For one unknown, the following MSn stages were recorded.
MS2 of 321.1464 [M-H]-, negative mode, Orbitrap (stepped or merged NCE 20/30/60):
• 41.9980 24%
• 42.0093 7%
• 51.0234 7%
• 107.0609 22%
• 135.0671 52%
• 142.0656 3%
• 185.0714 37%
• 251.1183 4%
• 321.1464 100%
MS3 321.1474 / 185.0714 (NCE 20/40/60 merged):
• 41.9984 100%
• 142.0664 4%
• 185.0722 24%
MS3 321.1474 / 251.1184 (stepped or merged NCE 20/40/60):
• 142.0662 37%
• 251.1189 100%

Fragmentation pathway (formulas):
C17H17N6O-, minus C6H8N4 gives C11H9N2O-
C17H17N6O-, minus CH2N4 gives C16H15N2O-
1. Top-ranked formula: C17H18N6O
2. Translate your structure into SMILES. Cc1ccnc2ccc(C(=O)NC3(c4nn[nH]n4)CCCC3)cc12
